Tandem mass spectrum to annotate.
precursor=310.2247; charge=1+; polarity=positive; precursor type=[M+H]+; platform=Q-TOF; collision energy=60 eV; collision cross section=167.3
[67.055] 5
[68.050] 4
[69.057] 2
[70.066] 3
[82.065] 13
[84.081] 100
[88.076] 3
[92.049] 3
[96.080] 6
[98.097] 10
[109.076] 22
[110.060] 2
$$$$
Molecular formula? C15H27N5O2. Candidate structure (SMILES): N(C)(CCO)C1CCN(C(=O)NCCc2cnn(C)c2)C1C.
